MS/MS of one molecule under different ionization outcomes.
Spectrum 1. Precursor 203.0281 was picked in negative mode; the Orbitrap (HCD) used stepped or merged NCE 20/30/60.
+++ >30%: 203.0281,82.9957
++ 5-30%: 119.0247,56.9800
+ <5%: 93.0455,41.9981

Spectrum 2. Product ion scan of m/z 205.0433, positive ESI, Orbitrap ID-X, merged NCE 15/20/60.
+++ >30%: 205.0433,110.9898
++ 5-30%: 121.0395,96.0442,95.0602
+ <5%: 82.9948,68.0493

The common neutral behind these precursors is 204.0354 from 203.0281 as [M-H]-, 204.0360 from 205.0433 as [M+H]+.
Which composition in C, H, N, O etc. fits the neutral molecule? C10H8N2OS
What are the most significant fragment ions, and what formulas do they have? from the [M-H]- precursor, 119.0247 C6H3N2O-; 93.0455 C5H5N2-; 82.9957 C4H3S-
Output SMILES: O=C(Nc1cccnc1)c1cccs1
